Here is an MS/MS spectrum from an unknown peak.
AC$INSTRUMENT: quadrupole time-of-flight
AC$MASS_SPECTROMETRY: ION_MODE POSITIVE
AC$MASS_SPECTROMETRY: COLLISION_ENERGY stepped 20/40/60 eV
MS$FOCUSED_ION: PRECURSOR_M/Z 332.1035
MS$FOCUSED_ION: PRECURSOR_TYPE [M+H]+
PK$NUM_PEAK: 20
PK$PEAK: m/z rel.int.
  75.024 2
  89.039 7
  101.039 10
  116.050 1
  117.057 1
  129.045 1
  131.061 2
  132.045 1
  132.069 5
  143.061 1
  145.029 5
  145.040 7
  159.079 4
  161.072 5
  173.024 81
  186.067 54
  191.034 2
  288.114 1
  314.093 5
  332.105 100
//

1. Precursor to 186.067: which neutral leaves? C9H6O2
2. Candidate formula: C19H13N3O3
3. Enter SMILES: O=C(Nc1ccc(-c2ncc[nH]2)cc1)c1cc2ccccc2oc1=O
4. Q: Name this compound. N-[4-(1H-imidazol-2-yl)phenyl]-2-oxo-2H-chromene-3-carboxamide
